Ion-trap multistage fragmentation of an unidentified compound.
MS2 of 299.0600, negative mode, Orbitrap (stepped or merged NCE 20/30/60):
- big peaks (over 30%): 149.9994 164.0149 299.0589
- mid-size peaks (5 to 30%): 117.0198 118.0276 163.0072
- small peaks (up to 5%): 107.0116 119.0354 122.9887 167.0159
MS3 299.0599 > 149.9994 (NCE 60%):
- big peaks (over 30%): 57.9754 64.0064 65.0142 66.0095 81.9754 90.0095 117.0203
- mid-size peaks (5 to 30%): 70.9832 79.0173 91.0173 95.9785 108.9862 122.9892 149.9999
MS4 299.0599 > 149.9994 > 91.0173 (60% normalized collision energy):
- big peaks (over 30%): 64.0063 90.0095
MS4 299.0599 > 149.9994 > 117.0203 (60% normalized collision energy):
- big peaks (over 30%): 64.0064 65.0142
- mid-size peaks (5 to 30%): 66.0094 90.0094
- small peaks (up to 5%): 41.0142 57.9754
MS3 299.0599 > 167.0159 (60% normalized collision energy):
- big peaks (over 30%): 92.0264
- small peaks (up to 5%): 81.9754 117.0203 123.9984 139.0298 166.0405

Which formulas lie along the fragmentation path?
C14H11N4O2S- -(C9H9O2)-> C5H2N4S- -(CHNS)-> C4HN3-
C14H11N4O2S- -(C9H9O2)-> C5H2N4S- -(HS)-> C5HN4-
Question: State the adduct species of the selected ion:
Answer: [M-H]-
Question: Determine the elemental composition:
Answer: C14H12N4O2S
Question: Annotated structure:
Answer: COc1ccc(C(=O)CSc2ncnc3nc[nH]c23)cc1
Question: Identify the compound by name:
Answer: 1-(4-methoxyphenyl)-2-(7H-purin-6-ylsulfanyl)ethanone
